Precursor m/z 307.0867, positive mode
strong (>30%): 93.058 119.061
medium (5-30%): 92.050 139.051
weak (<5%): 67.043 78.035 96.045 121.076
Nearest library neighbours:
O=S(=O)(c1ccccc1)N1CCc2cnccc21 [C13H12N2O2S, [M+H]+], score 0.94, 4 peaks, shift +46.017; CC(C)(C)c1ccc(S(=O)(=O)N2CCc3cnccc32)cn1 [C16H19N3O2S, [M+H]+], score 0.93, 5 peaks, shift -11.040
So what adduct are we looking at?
[M+H]+
What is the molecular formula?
C13H14N4O3S
Structure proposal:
Cn1cc(S(=O)(=O)N2CCc3cnccc32)cc1C(N)=O
Exam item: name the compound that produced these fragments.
1-methyl-4-{1H,2H,3H-pyrrolo[3,2-c]pyridine-1-sulfonyl}-1H-pyrrole-2-carboxamide
Which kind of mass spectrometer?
Bruker timsTOF Pro 2
Energy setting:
60 eV
Collision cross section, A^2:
172.3
